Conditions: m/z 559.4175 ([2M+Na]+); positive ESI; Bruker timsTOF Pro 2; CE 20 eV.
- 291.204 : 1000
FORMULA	C15H28N2O2
PRECURSOR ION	C30H56N4NaO4+
FRAGMENTS	291.204 C15H28N2NaO2+
